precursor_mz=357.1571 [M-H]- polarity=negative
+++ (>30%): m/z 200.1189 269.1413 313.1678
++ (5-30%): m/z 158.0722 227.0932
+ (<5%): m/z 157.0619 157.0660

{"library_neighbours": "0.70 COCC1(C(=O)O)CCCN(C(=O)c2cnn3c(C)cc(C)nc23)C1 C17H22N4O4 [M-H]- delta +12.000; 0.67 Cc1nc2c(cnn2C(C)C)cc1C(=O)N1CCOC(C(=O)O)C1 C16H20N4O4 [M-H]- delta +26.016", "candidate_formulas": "C18H28ClFN2S (-0.6 ppm), C18H22N4O4 (+0.8 ppm), C15H28F2O5S (+5.1 ppm), C9H21F3N10S (+5.7 ppm); 67 CHNOPSFCl formulas within 10 ppm", "formula": "C18H22N4O4", "precursor_ion": "C18H21N4O4-", "fragments": "313.1678 C17H21N4O2-, 269.1413 C15H17N4O-, 227.0932 C12H11N4O-, 200.1189 C12H14N3-, 158.0722 C9H8N3-", "smiles": "CC(C)n1ncc2c(C(=O)N3CCOC(C(=O)O)C3)cc(C3CC3)nc21", "name": "4-[6-cyclopropyl-1-(propan-2-yl)-1H-pyrazolo[3,4-b]pyridine-4-carbonyl]morpholine-2-carboxylic acid", "instrument": "Bruker timsTOF Pro 2", "collision_energy": "40 eV", "ccs": "192.1"}
